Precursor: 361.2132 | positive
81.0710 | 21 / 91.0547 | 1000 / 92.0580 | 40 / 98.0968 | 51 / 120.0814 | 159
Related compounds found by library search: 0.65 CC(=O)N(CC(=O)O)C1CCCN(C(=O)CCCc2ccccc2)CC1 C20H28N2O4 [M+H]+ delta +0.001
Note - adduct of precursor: [M+H]+
Predicted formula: C20H28N2O4
Identify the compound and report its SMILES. C1CCCC(NC(=O)CCN(Cc2ccccc2)C(C)=O)(C(=O)OC)C1
Instrument: Bruker timsTOF Pro 2
Which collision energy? 60 eV
CCS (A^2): 272.6
